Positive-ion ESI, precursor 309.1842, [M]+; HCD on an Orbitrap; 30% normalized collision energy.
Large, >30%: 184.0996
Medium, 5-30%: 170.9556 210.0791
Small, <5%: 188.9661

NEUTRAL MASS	309.1841
FORMULA	C19H23N3O
PRECURSOR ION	C19H23N3O+
FRAGMENTS	210.0791 C13H10N2O+; 184.0996 C12H12N2+
SMILES	c1(Nc2ccc(NC(=O)NC3CCCCC3)cc2)ccccc1
